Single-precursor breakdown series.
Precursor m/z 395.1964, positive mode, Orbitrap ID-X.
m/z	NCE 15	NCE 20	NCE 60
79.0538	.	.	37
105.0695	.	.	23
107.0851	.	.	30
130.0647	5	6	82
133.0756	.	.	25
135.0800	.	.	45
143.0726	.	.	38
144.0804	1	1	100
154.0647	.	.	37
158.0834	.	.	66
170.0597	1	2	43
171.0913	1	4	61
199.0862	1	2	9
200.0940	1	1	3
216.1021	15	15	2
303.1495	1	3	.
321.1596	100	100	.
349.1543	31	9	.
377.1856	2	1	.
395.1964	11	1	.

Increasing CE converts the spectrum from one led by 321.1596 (C20H21N2O2+) to one led by 144.0804 (C10H10N+).
PRECURSOR_TYPE: [M+H]+. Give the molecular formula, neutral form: C23H26N2O4. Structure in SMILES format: CCOC(=O)C(Cc1c[nH]c2ccccc12)NC(=O)COc1ccc(CC)cc1.
